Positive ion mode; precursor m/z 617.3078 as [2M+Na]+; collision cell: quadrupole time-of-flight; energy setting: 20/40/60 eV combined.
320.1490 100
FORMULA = C16H19N5O
FRAGMENTS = 320.1490 C16H19N5NaO+
